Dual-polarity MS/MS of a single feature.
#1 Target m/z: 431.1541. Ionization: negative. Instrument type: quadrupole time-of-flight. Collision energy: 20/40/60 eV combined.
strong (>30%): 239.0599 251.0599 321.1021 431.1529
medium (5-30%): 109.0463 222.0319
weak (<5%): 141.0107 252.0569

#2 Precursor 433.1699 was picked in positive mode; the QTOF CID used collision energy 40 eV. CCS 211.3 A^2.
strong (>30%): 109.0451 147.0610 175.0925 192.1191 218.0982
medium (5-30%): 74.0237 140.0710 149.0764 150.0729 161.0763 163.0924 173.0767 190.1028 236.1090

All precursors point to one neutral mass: 432.1614 from 431.1541 as [M-H]-, 432.1626 from 433.1699 as [M+H]+.
Question: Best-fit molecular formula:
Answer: C23H26ClFN2O3
Question: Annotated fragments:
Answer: from the [M+H]+ precursor, 218.0982 C13H13FNO+; 192.1191 C12H15FN+; 175.0925 C12H12F+; 147.0610 C10H8F+; 109.0451 C7H6F+
Question: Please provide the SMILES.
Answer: O=C(NC1CCOC1c1ccc(Cl)cc1)N1CCC(O)(Cc2ccc(F)cc2)CC1
